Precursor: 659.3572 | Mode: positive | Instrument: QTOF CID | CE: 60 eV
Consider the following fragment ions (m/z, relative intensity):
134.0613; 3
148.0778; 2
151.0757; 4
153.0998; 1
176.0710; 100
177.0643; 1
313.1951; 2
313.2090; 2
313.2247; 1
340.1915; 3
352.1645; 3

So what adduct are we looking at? [2M+H]+
Monoisotopic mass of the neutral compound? 329.1739
Which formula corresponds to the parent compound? C18H23N3O3
Exercise: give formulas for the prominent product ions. 176.0710 C10H10NO2+
Present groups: amide; lactam; benzene ring
Proposed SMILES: C=CCN1CCC(N(C)C(=O)c2ccc(CNC(C)=O)cc2)C1=O
Identify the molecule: 4-(acetamidomethyl)-N-methyl-N-[2-oxo-1-(prop-2-en-1-yl)pyrrolidin-3-yl]benzamide
